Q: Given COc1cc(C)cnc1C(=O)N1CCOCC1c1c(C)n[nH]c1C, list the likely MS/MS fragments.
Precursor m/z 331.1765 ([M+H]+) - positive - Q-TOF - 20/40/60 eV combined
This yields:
m/z;I;assignment
92.050;0.38;C6H6N+
94.066;0.02;C6H8N+
122.061;0.15;C7H8NO+
139.088;0.08;C7H11N2O+
149.072;0.32;C8H9N2O+
150.055;0.13;C8H8NO2+
193.098;1.00;C10H13N2O2+
313.166;0.02;C17H21N4O2+
331.177;0.08;C17H23N4O3+
CCS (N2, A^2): 173.9
